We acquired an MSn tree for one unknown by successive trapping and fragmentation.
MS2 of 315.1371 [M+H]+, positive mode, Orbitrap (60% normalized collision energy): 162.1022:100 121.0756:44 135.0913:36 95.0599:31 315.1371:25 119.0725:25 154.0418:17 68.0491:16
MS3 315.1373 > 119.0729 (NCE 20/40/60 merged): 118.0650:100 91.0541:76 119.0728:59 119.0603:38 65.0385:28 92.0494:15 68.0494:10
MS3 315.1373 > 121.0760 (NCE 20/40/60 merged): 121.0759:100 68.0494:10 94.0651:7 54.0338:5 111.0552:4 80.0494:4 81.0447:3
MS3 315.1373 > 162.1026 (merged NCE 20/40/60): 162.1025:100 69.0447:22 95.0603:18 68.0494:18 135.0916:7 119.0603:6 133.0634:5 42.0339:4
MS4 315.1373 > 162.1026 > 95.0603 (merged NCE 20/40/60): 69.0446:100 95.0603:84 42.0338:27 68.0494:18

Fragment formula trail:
C17H20ClN4+ -(C9H11ClN3)-> C8H9N+
C17H20ClN4+ -(C10H11ClN2)-> C7H9N2+
C17H20ClN4+ -(C8H8ClN)-> C9H12N3+
Formula: C17H19ClN4
Smiles: Clc1ccc(N2CCN(c3ccnc(C4CC4)n3)CC2)cc1
